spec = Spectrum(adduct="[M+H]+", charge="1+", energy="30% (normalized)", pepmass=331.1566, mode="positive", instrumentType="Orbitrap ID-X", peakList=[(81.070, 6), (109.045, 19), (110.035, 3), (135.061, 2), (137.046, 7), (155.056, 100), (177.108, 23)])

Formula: C17H19FN4O2
Smiles: O=C(NO)c1cnc(NC2(c3cccc(F)c3)CCCCC2)nc1
